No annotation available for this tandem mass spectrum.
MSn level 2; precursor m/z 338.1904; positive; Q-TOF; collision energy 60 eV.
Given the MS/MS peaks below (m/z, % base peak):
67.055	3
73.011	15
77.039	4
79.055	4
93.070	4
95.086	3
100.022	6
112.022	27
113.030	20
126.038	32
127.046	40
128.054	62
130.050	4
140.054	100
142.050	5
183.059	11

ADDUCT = [M+H]+
NEUTRAL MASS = 337.1824
PRECURSOR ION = C17H28N3O2S+
FRAGMENTS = 183.059 C8H11N2OS+, 140.054 C7H10NS+, 128.054 C6H10NS+, 127.046 C6H9NS+, 126.038 C6H8NS+, 113.030 C5H7NS+, 112.022 C5H6NS+, 100.022 C4H6NS+
FORMULA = C17H27N3O2S
RDBE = 6
GROUPS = urea; thiazole
SMILES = Cc1csc(C(C)CNC(=O)NC2CCOC3(CCCC3)C2)n1
